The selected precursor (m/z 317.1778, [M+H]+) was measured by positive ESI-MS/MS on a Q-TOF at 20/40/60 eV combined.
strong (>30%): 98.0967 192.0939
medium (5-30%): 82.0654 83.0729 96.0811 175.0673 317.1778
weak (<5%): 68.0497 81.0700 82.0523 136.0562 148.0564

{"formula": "C17H21FN4O", "smiles": "c1(F)ccccc1-n1ncc(NC(=O)C2NCCC2(C)C)c1C", "name": "N-[1-(2-fluorophenyl)-5-methyl-1H-pyrazol-4-yl]-3,3-dimethylpyrrolidine-2-carboxamide"}
